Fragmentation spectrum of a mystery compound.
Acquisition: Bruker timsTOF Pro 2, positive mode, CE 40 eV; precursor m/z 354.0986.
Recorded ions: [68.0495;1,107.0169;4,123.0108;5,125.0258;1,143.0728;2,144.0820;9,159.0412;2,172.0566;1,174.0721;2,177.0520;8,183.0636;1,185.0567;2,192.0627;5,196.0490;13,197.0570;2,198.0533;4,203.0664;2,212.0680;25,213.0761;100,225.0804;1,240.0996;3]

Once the [M+H]+ adduct is accounted for, M = 354.0986 - 1.0073 = 353.0913 Da.
92 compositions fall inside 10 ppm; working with C14H18F3NO4S (+1.3 ppm; RDBE 5).
Explained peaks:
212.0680 C11H9F3N+, loss of C3H10O4S
198.0533 C10H7F3N+, loss of C4H12O4S
196.0490 C11H7F3+, loss of C3H12NO4S
123.0108 C3H7O3S+, loss of C11H12F3NO
107.0169 C3H7O2S+, loss of C11H12F3NO2
The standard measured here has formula C14H18F3NO4S and structure COCCS(=O)(=O)N1CC(O)CC1c1cccc(C(F)(F)F)c1.
